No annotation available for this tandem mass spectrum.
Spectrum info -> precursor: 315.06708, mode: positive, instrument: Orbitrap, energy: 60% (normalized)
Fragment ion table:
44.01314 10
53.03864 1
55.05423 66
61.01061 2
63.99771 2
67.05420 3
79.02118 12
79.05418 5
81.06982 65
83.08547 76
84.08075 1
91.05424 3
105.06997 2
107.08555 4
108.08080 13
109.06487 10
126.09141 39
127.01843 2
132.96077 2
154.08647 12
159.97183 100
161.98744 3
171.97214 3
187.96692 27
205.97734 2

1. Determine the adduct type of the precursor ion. [M+H]+
2. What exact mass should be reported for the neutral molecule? 314.0589
3. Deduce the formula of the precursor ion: C14H17Cl2N2O2+
4. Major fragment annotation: 159.97183 C6H4Cl2N+; 126.09141 C7H12NO+; 83.08547 C6H11+; 81.06982 C6H9+; 55.05423 C4H7+
5. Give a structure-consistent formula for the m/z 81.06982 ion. C6H9+
6. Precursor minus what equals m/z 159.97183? C8H13NO2
7. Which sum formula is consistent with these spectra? C14H16Cl2N2O2
8. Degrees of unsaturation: 7
9. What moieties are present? amide; benzene ring; aryl chloride
10. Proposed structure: NC(=O)C1CCCCC1C(=O)Nc1ccc(Cl)c(Cl)c1
11. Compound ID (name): Lu AF21934
